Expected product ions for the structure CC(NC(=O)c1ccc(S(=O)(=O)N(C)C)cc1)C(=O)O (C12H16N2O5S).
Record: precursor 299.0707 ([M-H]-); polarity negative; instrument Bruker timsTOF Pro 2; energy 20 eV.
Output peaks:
S 30-100% at m/z 184.0435 [C8H10NO2S-],255.0807 [C11H15N2O3S-].
M 5-30% at m/z 141.0013 [C6H5O2S-],227.0854 [C10H15N2O2S-],299.0704 [C12H15N2O5S-].
W 0-5% at m/z 139.9943 [C6H4O2S-].
CCS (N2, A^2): 175.2
